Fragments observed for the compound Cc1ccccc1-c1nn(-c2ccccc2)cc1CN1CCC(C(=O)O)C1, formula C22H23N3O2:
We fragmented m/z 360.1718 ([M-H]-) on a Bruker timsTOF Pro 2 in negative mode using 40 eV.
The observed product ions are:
>30%:
130.066 199.124 233.109 360.171
5-30%:
116.050 128.050 129.058 157.076
